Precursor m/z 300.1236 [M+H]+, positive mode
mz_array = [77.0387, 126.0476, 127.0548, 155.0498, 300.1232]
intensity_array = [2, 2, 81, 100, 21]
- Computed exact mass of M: 299.1158
- Possible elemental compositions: C17H17NO4 (+1.9 ppm), C9H21N3O6S (+4.1 ppm), C15H22FNS2 (-4.8 ppm), C11H19F2NO6 (-5.8 ppm), C12H23F2NOS2 (-8.7 ppm); 33 CHNOPSFCl formulas within 10 ppm
- Determine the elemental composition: C17H17NO4
- Ion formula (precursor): C17H18NO4+
- Molecular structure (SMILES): C1CN(C(=O)c2ccc3ccccc3c2)CCC1(O)C(=O)O
- Instrument: Bruker timsTOF Pro 2
- CE: 20/40/60 eV combined
- Collision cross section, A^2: 171.2
